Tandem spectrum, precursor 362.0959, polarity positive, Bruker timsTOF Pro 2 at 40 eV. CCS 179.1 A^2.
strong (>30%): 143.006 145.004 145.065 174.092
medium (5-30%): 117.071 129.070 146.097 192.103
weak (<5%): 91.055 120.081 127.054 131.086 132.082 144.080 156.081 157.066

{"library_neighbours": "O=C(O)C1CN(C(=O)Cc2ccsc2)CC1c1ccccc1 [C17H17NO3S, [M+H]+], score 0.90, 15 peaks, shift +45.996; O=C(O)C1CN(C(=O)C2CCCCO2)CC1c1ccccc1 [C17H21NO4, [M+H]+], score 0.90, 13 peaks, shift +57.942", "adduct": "[M+H]+", "candidate_formulas": "C11H19Cl2F2N5O2 (+0.7 ppm), C19H17ClFNO3 (+1.5 ppm), C15H18F3N3S2 (-2.2 ppm), C13H18ClFN5O2P (+4.3 ppm); 112 CHNOPSFCl formulas within 10 ppm", "formula": "C19H17ClFNO3", "groups": "carboxylic acid; amide; benzene ring; pyrrolidine; aryl fluoride; aryl chloride", "smiles": "O=C(O)C1CN(C(=O)Cc2c(F)cccc2Cl)CC1c1ccccc1", "name": "rac-(3R,4R)-1-[2-(2-chloro-6-fluorophenyl)acetyl]-4-phenylpyrrolidine-3-carboxylic acid"}
